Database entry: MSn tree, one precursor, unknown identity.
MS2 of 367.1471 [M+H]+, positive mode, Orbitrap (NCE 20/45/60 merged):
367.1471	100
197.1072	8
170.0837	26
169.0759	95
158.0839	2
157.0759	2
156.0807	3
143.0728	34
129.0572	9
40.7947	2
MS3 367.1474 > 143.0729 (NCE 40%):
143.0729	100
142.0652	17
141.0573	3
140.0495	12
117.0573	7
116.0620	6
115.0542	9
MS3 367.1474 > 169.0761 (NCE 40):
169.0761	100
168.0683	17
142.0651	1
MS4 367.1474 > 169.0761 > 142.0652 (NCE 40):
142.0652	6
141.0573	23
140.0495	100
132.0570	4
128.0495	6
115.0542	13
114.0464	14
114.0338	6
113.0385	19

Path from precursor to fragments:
C21H23N2O2S+ -(C10H14O2S)-> C11H9N2+ -(CHN)-> C10H8N+
formula: C21H22N2O2S
smiles: Cc1ccc(S(=O)(=O)c2cnc3ccccc3c2N2CCCC2)cc1C
